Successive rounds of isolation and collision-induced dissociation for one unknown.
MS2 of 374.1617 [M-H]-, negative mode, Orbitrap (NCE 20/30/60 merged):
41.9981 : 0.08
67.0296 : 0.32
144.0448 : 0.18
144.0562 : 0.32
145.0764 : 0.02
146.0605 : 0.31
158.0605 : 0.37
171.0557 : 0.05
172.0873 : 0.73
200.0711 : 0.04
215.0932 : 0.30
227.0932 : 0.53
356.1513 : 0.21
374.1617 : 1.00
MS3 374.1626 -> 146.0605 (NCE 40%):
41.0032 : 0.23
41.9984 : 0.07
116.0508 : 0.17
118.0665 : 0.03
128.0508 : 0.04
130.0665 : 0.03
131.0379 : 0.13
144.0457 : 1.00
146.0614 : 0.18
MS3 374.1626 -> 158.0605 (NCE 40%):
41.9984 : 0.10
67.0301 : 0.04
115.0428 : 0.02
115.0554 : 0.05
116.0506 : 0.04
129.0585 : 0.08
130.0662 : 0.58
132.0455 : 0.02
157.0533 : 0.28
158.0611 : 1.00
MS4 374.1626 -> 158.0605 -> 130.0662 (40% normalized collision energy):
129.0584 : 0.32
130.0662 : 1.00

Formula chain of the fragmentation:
C21H20N5O2- -(C12H12N4O)-> C9H8NO-
C21H20N5O2- -(C11H12N4O)-> C10H8NO- -(CO)-> C9H8N-
Elemental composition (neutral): C21H21N5O2. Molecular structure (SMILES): c1(CNC(=O)CCC2Cc3ccccc3NC2=O)ccc(-n2ccnc2)nc1.
